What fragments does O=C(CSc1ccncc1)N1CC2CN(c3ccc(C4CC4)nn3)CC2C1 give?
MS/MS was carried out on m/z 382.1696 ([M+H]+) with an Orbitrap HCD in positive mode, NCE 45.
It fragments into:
382.1696 [13] C20H24N5OS+; 257.1398 [7] C14H17N4O+; 231.1606 [100] C13H19N4+; 229.1450 [19] C13H17N4+; 198.1027 [3] C12H12N3+;
186.1026 [8] C11H12N3+; 162.1026 [3] C9H12N3+; 152.0164 [35] C7H6NOS+; 148.0869 [5] C8H10N3+; 124.0214 [13] C6H6NS+;
121.0759 [4] C7H9N2+; 91.0541 [11]
